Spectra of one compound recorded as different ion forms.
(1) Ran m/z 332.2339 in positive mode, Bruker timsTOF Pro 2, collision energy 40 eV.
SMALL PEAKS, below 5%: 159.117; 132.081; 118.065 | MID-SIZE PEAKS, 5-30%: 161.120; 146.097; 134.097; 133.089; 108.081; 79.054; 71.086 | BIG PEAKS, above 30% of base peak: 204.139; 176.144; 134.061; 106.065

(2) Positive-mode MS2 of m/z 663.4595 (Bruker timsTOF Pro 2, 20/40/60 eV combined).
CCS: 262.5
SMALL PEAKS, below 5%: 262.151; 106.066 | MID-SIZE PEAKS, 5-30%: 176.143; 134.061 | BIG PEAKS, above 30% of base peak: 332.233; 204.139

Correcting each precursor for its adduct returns 331.2266 from 332.2339 as [M+H]+; 331.2261 from 663.4595 as [2M+H]+.
Empirical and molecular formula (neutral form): C19H29N3O2. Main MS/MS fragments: from the [M+H]+ precursor, 204.139 C13H18NO+; 176.144 C12H18N+; 161.120 C11H15N+; 134.061 C8H8NO+; 106.065 C7H8N+. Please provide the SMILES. Cc1c(NC(C)C(C)C)cccc1C(=O)NC1CCC(=O)N(C)C1. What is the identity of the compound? 2-methyl-N-(1-methyl-6-oxopiperidin-3-yl)-3-[(3-methylbutan-2-yl)amino]benzamide.
